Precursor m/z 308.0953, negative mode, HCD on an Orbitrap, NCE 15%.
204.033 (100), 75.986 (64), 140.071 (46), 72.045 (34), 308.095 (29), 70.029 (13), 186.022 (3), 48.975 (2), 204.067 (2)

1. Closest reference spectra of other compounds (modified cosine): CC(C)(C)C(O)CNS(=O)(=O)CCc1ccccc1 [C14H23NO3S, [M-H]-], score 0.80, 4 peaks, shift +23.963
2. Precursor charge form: [M-H]-
3. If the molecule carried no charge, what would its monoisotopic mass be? 309.1035
4. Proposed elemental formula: C15H19NO4S
5. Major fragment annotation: 204.033 C7H10NO4S-; 186.022 C7H8NO3S-; 140.071 C7H10NO2-; 75.986 CH2NOS-; 72.045 C3H6NO-; 70.029 C3H4NO-
6. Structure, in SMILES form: CC(O)(CNS(=O)(=O)CCc1ccccc1)c1ccco1
